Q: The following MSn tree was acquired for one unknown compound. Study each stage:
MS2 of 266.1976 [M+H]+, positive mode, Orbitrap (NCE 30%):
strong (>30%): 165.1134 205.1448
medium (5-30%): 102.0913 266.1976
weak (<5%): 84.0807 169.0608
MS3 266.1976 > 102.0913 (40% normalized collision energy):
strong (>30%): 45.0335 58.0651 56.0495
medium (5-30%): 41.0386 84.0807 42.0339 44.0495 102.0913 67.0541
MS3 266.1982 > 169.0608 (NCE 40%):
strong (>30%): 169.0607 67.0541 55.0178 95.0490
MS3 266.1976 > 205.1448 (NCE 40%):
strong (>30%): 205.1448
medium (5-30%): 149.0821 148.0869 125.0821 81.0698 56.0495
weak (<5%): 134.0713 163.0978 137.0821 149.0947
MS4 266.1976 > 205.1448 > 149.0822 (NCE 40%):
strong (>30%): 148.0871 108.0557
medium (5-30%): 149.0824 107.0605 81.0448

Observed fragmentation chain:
C13H24N5O+ -(C8H12N4)-> C5H12NO+
C13H24N5O+ -(C2H7NO)-> C11H17N4+ -(C4H8)-> C7H9N4+
Formula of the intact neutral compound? C13H23N5O. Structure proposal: Cc1nnc(N2CC(C)N(CCO)C(C)C2)nc1C. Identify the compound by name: 2-[(2R,6S)-4-(5,6-dimethyl-1,2,4-triazin-3-yl)-2,6-dimethylpiperazin-1-yl]ethan-1-ol.
